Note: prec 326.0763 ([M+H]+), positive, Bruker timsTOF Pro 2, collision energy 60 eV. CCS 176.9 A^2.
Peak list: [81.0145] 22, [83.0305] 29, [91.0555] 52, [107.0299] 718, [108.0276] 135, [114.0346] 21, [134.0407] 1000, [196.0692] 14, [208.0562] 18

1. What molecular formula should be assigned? C17H12FN3OS
2. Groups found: nitrile, thioether, benzene ring, aryl fluoride
3. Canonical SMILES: N#Cc1ccc(F)c(CSc2nnc(Cc3ccccc3)o2)c1
4. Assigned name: 3-{[(5-benzyl-1,3,4-oxadiazol-2-yl)sulfanyl]methyl}-4-fluorobenzonitrile
